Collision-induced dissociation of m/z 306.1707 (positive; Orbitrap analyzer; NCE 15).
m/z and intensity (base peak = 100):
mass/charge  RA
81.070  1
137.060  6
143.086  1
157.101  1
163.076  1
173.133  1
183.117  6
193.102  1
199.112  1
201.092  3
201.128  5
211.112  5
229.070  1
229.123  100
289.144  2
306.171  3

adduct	[M+NH4]+
formula	C17H20O4
np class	Terpenoids; Sesquiterpenoids; Guaiane sesquiterpenoids
name	Zaluzanin D
smiles	C=C1C(=O)OC2C1CCC(=C)C1CC(OC(C)=O)C(=C)C12
